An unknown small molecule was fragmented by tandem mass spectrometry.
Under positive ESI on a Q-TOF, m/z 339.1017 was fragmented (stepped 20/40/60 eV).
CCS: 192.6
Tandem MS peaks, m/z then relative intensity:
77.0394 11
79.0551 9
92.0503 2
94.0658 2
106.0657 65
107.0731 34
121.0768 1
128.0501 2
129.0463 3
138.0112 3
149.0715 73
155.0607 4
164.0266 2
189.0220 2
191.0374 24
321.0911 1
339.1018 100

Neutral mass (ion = [M+H]+): 339.1017 - 1.0073 = 338.0944 Da.
Taking C18H15ClN4O from the 95 candidates at 10 ppm (+2.9 ppm error, RDBE 13).
Given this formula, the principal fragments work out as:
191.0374 C10H8ClN2+, loss of C8H8N2O
149.0715 C8H9N2O+, loss of C10H7ClN2
107.0731 C7H9N+, loss of C11H7ClN3O
106.0657 C7H8N+, loss of C11H8ClN3O
77.0394 C6H5+, loss of C12H11ClN4O; phenyl
Substructures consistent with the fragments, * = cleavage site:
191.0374 *c1ccnc(-c2ccc(Cl)cc2)n1
149.0715 *C(=O)NCc1cncc(C)c1
107.0731 *Cc1cncc(C)c1
106.0657 *Cc1cncc(C)c1
So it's Cc1cncc(CNC(=O)c2ccnc(-c3ccc(Cl)cc3)n2)c1, which fits C18H15ClN4O.
